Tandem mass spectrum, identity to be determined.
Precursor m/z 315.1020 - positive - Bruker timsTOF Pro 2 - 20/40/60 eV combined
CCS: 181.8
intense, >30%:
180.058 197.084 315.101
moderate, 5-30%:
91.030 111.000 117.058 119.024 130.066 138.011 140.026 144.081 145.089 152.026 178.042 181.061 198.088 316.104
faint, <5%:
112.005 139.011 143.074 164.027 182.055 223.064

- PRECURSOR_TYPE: [M+H-H2O]+
- What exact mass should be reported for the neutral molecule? 332.1040
- What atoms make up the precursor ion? C16H16ClN4O+
- Top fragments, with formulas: 197.084 C10H14ClN2+; 180.058 C10H11ClN+; 140.026 C7H7ClN+; 138.011 C7H5ClN+; 111.000 C6H4Cl+
- Annotation, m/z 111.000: C6H4Cl+
- Precursor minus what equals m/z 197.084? C6H2N2O
- Anyone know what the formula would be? C16H17ClN4O2
- Number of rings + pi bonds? 10
- Structural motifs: carboxylic acid, tertiary amine, benzene ring, piperazine, pyrimidine, aryl chloride
- Molecular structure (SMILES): c1cc(C(=O)O)cc(CN2CCN(c3ncccn3)CC2)c1Cl
